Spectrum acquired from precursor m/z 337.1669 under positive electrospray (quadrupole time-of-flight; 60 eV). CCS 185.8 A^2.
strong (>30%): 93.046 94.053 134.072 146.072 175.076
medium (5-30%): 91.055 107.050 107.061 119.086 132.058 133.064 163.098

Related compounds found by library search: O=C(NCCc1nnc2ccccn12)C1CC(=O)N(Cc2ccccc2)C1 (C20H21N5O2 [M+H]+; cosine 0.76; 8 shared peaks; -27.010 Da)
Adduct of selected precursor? [M+H]+
Uncharged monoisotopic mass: 336.1586
Anyone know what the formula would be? C19H20N4O2
Which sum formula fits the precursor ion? C19H21N4O2+
Main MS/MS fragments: 175.076 C11H11O2+, 163.098 C8H11N4+, 146.072 C8H8N3+, 134.072 C7H8N3+, 132.058 C7H6N3+, 119.086 C9H11+, 107.050 C7H7O+, 91.055 C7H7+
Key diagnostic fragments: 107.050 = hydroxybenzyl; 91.055 = benzyl/tropylium
Top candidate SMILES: O=C(NCCc1nnc2ccccn12)c1cc2c(cc1O)CCCC2
